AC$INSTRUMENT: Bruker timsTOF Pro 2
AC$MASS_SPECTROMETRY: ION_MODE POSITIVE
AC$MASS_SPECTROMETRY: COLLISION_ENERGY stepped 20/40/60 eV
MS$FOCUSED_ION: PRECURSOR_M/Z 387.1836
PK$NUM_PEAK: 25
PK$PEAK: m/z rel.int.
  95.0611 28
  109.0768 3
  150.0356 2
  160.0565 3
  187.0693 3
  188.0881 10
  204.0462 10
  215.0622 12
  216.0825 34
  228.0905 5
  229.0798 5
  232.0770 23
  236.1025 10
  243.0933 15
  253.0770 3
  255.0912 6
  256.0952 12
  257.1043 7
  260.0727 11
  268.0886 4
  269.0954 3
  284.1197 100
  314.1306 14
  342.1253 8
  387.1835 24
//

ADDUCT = [M+H]+
FORMULA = C20H23FN4O3
GROUPS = amide, lactam, benzene ring, morpholine, pyrazole, aryl fluoride
SMILES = CCN1C(=O)COC(C(=O)N2CCCc3c(F)cccc32)C1c1cnn(C)c1
